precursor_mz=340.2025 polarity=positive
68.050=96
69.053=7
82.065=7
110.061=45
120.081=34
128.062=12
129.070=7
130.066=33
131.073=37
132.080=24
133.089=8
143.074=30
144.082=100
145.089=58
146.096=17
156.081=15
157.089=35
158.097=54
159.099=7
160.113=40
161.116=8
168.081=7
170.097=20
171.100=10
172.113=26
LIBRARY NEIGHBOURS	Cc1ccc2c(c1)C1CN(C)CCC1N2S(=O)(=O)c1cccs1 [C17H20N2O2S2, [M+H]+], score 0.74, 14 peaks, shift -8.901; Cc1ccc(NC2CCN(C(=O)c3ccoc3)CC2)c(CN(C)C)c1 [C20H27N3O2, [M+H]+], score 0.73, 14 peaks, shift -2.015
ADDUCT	[M+H]+
FORMULA	C20H25N3O2
SMILES	Cc1ccc2c(c1)C1CN(C)CCC1N2C(=O)Cc1c(C)noc1C
INSTRUMENT	Bruker timsTOF Pro 2
COLLISION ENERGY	60 eV
CCS	173.1
